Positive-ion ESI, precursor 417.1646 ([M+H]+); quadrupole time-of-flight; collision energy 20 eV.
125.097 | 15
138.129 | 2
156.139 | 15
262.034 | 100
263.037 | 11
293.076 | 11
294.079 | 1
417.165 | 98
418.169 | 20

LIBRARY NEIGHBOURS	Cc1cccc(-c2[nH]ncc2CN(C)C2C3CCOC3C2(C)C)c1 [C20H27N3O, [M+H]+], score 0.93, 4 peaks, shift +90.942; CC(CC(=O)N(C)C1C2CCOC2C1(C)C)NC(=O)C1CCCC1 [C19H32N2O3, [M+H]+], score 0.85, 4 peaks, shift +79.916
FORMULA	C22H25FN2O3S
FRAGMENTS	262.034 C13H9FNO2S+, 156.139 C9H18NO+, 125.097 C8H13O+
GROUPS	amide; benzene ring; thiophene; aryl fluoride
SMILES	Cc1cc(NC(=O)c2cccc(F)c2)sc1C(=O)N(C)C1C2CCOC2C1(C)C
